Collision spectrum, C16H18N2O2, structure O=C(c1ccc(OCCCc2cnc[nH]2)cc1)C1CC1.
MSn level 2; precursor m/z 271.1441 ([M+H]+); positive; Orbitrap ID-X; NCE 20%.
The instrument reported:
large, > 30 %:
109.0756 [C6H9N2+] 271.1446 [C16H19N2O2+]
medium, 5–30 %:
163.0752 [C10H11O2+]
small, ≤ 5 %:
121.0281 [C7H5O2+]
